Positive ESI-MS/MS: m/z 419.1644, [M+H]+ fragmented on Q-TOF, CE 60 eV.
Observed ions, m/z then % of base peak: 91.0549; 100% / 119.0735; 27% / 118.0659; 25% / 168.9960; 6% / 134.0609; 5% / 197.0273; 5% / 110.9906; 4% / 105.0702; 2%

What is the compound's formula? C21H26N2O5S. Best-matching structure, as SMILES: O=S(=O)(NCc1ccc(CN2CCC(O)C2)cc1)c1cccc2c1OCCCO2.
